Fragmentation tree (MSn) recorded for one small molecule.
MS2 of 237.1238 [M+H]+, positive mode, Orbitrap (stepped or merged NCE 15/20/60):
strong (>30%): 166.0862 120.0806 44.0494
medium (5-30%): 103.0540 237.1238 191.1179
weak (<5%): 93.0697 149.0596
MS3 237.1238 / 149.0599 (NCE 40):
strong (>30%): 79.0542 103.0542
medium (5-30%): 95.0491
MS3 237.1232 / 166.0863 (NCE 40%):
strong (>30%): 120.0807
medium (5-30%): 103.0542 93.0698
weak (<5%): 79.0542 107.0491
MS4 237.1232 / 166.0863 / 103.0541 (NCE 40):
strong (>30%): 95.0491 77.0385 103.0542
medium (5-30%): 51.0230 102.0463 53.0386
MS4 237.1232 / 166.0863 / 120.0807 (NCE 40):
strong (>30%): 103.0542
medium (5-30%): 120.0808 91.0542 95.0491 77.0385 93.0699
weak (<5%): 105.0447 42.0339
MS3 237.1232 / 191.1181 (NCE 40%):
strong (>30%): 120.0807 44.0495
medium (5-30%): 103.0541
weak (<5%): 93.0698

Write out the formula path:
C12H17N2O3+, minus C3H8N2O gives C9H9O2+
C12H17N2O3+, minus C3H5NO gives C9H12NO2+, minus CH5NO2 gives C8H7+
C12H17N2O3+, minus C3H5NO gives C9H12NO2+, minus CH2O2 gives C8H10N+
C12H17N2O3+, minus CH2O2 gives C11H15N2O+
Q: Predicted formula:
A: C12H16N2O3
Q: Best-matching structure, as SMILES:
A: CC(N)C(=O)NC(Cc1ccccc1)C(=O)O
Q: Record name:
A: Ala-phe
